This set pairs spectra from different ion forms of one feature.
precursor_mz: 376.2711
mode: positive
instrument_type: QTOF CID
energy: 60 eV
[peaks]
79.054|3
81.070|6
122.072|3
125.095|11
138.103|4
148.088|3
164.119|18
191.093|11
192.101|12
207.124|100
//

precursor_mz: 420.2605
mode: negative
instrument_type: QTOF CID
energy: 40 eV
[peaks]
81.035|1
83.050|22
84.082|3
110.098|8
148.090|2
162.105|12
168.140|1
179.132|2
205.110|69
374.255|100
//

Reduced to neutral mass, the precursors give 375.2638 from 376.2711 as [M+H]+, 375.2623 from 420.2605 as [M+HCOO]-.
What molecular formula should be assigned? C20H33N5O2. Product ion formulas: from the [M+H]+ precursor, 207.124 C10H15N4O+, 192.101 C11H14NO2+, 191.093 C9H11N4O+, 164.119 C9H14N3+, 125.095 C8H13O+. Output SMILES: CC(C)c1nnc2n1CC(NC(=O)N1CC(C)(C)OC3(CCCC3)C1)CC2.
